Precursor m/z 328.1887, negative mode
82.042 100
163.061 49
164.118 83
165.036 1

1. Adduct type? [M-H]-
2. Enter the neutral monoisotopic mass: 329.1964
3. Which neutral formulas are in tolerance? C16H23N7O (-1.3 ppm), C13H29F2N3O2S (+3.4 ppm), C18H29F2NS (-8.8 ppm); 22 CHNOPSFCl formulas within 10 ppm
4. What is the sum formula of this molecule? C16H23N7O
5. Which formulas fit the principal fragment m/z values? 164.118 C9H14N3-, 163.061 C7H7N4O-, 82.042 C3H4N3-
6. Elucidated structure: O=C(NCCNc1ncccn1)Nc1ccnn1C1CCCCC1
7. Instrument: Bruker timsTOF Pro 2
8. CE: stepped 20/40/60 eV
9. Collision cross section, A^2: 184.7
